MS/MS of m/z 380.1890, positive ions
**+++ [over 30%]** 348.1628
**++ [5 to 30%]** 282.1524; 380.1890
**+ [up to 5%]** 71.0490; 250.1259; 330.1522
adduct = [M+H]+
neutral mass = 379.1817
candidate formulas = C20H29NO4S (0.0 ppm), C14H28F3NO7 (-0.2 ppm), C10H25ClF3N9O (-1.4 ppm), C22H31Cl2N (-4.3 ppm), C11H28F3N7S2 (+4.6 ppm); 29 CHNOPSFCl formulas within 5 ppm
formula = C20H29NO4S
neutral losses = CH4O (methanol) to 348.1628
class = Thiophenes / Thiophene carboxylic acids and derivatives
smiles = CCC(C)(C)C1CCc2c(sc(NC(=O)C3CCCO3)c2C(=O)OC)C1
instrument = Orbitrap ID-X
collision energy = NCE 20
